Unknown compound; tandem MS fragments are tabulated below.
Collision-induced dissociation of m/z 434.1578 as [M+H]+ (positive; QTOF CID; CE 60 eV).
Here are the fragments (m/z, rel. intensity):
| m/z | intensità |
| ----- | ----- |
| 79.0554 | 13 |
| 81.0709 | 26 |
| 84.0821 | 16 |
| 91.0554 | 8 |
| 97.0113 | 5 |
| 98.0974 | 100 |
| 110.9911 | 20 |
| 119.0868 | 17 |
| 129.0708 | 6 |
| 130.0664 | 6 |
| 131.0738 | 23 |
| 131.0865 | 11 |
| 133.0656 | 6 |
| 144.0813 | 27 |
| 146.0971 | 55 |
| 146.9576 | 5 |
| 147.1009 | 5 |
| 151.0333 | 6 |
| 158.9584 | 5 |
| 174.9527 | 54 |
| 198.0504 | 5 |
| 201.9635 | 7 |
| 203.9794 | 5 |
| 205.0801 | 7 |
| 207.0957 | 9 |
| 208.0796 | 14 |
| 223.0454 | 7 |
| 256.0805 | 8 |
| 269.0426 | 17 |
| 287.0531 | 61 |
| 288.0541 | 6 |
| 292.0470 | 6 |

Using [M+H]+, the arithmetic 434.1578 - 1.0073 gives 433.1505 Da for M.
Entry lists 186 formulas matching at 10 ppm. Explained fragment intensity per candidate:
C18H28FN3O4S2 0.0 ppm, 99%
C19H32NO4PS2 -1.2 ppm, 97%
C20H32ClNO3S2 -1.6 ppm, 96%
C21H27N3O3S2 +2.6 ppm, 100%
The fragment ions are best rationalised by C21H27N3O3S2 (delta +2.6 ppm, RDBE 10).
Annotated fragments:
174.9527 C5H3O3S2+, loss of C16H25N3
146.0971 C10H12N+, loss of C11H16N2O3S2
144.0813 C10H10N+, loss of C11H18N2O3S2
131.0738 C9H9N+, loss of C12H19N2O3S2
119.0868 C9H11+, loss of C12H17N3O3S2
110.9911 C5H3OS+, loss of C16H25N3O2S
98.0974 C6H12N+, loss of C15H16N2O3S2
84.0821 C5H10N+, loss of C16H18N2O3S2; tetrahydropyridinium (piperidine type)
81.0709 C6H9+, loss of C15H19N3O3S2
Which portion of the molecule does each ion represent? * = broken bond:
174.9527 *C(=O)c1sccc1S(*)(=O)=O
146.0971 *N1CCc2cc(C)ccc2C1
144.0813 *N1CCc2cc(C)ccc2C1
131.0738 *c1ccc2c(c1)CCN(*)C2
Identified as C1c2ccc(C)cc2CCN1S(=O)(=O)c1ccsc1C(=O)NCC1CCCCN1 (molecular formula C21H27N3O3S2).
